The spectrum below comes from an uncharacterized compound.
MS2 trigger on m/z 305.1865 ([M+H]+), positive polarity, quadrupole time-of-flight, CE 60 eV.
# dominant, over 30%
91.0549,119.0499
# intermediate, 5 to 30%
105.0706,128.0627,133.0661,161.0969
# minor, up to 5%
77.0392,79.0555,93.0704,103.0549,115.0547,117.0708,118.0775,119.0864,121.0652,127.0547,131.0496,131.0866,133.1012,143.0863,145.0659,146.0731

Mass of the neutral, [M+H]+ basis: 305.1865 - 1.0073 = 304.1792 Da
15 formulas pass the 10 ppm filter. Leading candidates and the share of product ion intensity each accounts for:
C17H24N2O3 +1.7 ppm, 100%
C11H25N6O2P +5.1 ppm, 58%
C15H21FN6 -6.4 ppm, 71%
C10H21FN8O2 +6.8 ppm, 64%
In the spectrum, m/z 119.0499 is attributed to C8H7O+ from C17H24N2O3, which C15H21FN6 cannot reproduce.
Scoring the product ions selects C17H24N2O3 (mass error +1.7 ppm, RDBE 7).
Diagnostic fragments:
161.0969 C11H13O+, loss of C6H12N2O2
133.0661 C9H9O+, loss of C8H16N2O2
128.0627 C10H8+, loss of C7H17N2O3
119.0499 C8H7O+, loss of C9H18N2O2
117.0708 C9H9+, loss of C8H16N2O3
105.0706 C8H9+, loss of C9H16N2O3
103.0549 C8H7+, loss of C9H18N2O3
91.0549 C7H7+, loss of C10H18N2O3; benzyl/tropylium
79.0555 C6H7+, loss of C11H18N2O3
Bond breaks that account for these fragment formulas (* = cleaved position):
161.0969 *Cc1cccc2c1OC(C)(C)C2
Correct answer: CC1OCCN(Cc2cccc3c2OC(C)(C)C3)C1C(N)=O with formula C17H24N2O3
